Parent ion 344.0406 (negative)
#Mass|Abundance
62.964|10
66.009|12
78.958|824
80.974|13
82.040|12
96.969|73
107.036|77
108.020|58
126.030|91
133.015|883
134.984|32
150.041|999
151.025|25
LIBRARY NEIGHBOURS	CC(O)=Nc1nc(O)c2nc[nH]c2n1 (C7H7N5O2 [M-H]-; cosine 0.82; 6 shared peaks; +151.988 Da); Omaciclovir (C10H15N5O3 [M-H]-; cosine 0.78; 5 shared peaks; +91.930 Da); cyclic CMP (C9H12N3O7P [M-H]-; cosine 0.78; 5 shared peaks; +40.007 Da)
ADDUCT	[M-H]-
NEUTRAL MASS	345.0474
CANDIDATE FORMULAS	C11H12ClN5O6 (+0.8 ppm), C10H9F6N5S (-1.2 ppm), C10H12N5O7P (+1.3 ppm), C11H11F4NO7 (+2.1 ppm), C10H16ClNO10 (+4.6 ppm); 54 CHNOPSFCl formulas within 5 ppm
FORMULA	C10H12N5O7P
FRAGMENTS	108.020 C4H2N3O-, 78.958 O3P-
DIAGNOSTIC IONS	78.958 = metaphosphate
SMILES	N1(C2OC3COP(=O)(O)OC3C2O)C=NC2C(=O)N=C(N)N=C21
INSTRUMENT	Orbitrap ID-X
COLLISION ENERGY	NCE 60
